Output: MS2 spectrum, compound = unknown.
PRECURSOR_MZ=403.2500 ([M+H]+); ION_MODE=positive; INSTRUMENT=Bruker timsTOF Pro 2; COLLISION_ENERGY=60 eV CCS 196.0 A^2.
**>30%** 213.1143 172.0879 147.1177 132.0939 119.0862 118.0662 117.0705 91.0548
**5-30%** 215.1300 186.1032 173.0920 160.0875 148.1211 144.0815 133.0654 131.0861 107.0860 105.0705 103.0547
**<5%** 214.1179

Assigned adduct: [M+H]+. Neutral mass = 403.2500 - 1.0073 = 402.2427 Da.
formula_candidates=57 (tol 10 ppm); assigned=C25H30N4O; error=+1.9 ppm; rdbe=13
Observed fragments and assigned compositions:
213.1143 C12H13N4+, loss of C13H18O
172.0879 C10H10N3+, loss of C15H21NO
147.1177 C11H15+, loss of C14H16N4O
132.0939 C10H12+, loss of C15H19N4O
91.0548 C7H7+, loss of C18H24N4O; benzyl/tropylium
Assigned: 1-{3-benzyl-5H,6H,7H,8H-[1,2,4]triazolo[4,3-a]pyrazin-7-yl}-3-(4-tert-butylphenyl)propan-1-one / C25H30N4O / CC(C)(C)c1ccc(CCC(=O)N2CCn3c(Cc4ccccc4)nnc3C2)cc1
